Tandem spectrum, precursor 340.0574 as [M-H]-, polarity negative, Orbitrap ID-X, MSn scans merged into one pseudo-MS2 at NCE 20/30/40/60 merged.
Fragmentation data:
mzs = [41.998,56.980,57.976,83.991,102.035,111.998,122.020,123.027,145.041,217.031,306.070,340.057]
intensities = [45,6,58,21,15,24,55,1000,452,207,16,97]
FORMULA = C17H15N3OS2
GROUPS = amide; thioether; benzene ring
NAME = N-(5-{[(4-methylphenyl)sulfanyl]methyl}-1,3,4-thiadiazol-2-yl)benzamide
SMILES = Cc1ccc(SCc2nnc(NC(=O)c3ccccc3)s2)cc1
